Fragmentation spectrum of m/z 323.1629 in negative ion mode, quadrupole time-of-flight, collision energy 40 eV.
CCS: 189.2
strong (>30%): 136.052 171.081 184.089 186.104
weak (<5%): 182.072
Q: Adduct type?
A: [M-H]-
Q: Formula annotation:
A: C17H20N6O
Q: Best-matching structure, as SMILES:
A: c1(C)[nH]nc(C)c1NC(=O)Nc1cc(-c2ccccc2C)nn1C
